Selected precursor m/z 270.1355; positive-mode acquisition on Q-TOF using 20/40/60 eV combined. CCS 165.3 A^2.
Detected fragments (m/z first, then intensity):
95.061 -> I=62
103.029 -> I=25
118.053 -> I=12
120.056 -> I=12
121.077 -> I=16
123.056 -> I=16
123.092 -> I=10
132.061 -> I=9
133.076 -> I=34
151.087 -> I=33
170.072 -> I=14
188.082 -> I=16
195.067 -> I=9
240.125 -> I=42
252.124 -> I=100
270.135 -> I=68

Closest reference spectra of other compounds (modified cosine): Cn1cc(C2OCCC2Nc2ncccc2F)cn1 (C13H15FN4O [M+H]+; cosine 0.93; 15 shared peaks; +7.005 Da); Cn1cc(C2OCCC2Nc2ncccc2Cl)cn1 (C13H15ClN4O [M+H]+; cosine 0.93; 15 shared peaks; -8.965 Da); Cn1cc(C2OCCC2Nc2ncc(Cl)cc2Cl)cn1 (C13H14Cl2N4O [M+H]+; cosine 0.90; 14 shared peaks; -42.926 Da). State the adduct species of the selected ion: [M+H]+. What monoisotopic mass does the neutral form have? 269.1277. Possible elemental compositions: C14H15N5O (+2.1 ppm), C8H17F2N5O3 (-6.4 ppm), C9H15F4N5 (+6.9 ppm), C9H21FN3O3P (-8.3 ppm); 15 CHNOPSFCl formulas within 10 ppm. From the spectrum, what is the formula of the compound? C14H15N5O. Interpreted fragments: 252.124 C14H14N5+, 240.125 C13H14N5+, 95.061 C5H7N2+. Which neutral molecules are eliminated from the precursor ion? H2O (water) to 252.124; CH2O (formaldehyde) to 240.125. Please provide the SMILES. Cn1cc(C2OCCC2Nc2cc(C#N)ccn2)cn1.
